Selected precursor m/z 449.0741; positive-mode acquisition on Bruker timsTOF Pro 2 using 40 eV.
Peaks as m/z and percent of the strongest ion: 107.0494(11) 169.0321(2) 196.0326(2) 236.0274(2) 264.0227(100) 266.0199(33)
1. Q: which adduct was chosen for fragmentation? [M+H]+
2. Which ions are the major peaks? 264.0227 C13H8ClFNO2+
3. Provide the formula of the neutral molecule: C21H18ClFN2O4S
4. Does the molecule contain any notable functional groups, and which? amide, sulfone, benzene ring, pyridine, aryl fluoride, aryl chloride
5. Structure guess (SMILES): CS(=O)(=O)c1ccc(CNC(=O)c2cn(C3CC3)c3cc(Cl)c(F)cc3c2=O)cc1
6. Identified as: 7-chloro-1-cyclopropyl-6-fluoro-N-[(4-methanesulfonylphenyl)methyl]-4-oxo-1,4-dihydroquinoline-3-carboxamide
